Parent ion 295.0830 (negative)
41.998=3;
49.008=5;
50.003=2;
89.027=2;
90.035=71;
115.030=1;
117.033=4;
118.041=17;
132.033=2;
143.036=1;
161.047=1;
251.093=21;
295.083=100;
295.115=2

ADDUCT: [M-H]-
FORMULA: C15H12N4O3
FRAGMENTS: 251.093 C14H11N4O-, 118.041 C6H4N3-, 117.033 C6H3N3-
NEUTRAL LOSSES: CO2 (carbon dioxide) to 251.093
DIAGNOSTIC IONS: 41.998 = cyanate
SMILES: C(NC(=O)c1ccc2n[nH]nc2c1)c1cccc(C(=O)O)c1
INSTRUMENT: Orbitrap ID-X
COLLISION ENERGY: merged NCE 20/45/60
